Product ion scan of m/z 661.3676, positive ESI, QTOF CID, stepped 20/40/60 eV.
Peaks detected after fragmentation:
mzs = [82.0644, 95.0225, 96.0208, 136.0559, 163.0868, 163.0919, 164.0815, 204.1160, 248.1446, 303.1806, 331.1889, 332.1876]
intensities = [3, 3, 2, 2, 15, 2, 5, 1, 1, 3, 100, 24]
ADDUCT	[2M+H]+
FORMULA	C16H22N6O2
FRAGMENTS	331.1889 C16H23N6O2+, 164.0815 C8H10N3O+, 163.0868 C9H11N2O+, 82.0644 C5H8N+
SMILES	O=C(c1ccn(C2CCCC2)n1)N1CCC(O)(Cn2ccnn2)C1
